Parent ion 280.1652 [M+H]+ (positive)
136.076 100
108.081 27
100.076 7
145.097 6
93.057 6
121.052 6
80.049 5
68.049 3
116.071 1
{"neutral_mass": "279.1583", "formula": "C14H21N3O3", "smiles": "CC(C)c1[nH]ccc1C(=O)N1CCCC(O)(C(N)=O)C1", "instrument": "Bruker timsTOF Pro 2", "collision_energy": "40 eV", "ccs": "162.7"}
